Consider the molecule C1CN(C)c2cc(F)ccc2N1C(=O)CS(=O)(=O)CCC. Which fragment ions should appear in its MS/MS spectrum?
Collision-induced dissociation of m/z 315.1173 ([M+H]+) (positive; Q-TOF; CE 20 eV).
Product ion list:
#mz | INTENSITY | ion
315.1179 | 0.97 | C14H20FN2O3S+
208.1012 | 1.00 | 
179.0982 | 0.06 | C10H12FN2+
167.0982 | 0.38 | C9H12FN2+
166.0905 | 0.63 | C6H16NO2S+
165.0831 | 0.02 | C9H10FN2+
151.0670 | 0.02 | C8H8FN2+
CCS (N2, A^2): 165.8
